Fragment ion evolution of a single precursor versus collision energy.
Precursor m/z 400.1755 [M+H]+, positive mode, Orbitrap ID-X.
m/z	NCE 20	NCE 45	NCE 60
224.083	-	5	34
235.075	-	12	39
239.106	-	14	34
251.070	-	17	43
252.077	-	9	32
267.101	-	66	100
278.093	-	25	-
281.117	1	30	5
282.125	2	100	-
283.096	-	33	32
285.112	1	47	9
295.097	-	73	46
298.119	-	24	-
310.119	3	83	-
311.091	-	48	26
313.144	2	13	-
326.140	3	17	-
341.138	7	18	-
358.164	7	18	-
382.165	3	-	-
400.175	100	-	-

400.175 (C22H26NO6+) is most intense at low collision energy but is overtaken by 267.101 (C17H15O3+) at high collision energy.
FRAGMENTS: 358.164 C20H24NO5+, 341.138 C20H21O5+, 313.144 C19H21O4+, 311.091 C18H15O5+, 310.119 C19H18O4+, 298.119 C18H18O4+, 295.097 C18H15O4+, 285.112 C17H17O4+
FORMULA: C22H25NO6
CLASS: Hydrocarbon derivatives > Tropones
SMILES: COc1cc2c(c(OC)c1OC)-c1ccc(OC)c(=O)cc1C(NC(C)=O)CC2
NAME: colchicine
REPORTED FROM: Colchicum autumnale, Colchicum speciosum, Colchicum ritchii, Colchicum bulbocodium, among others
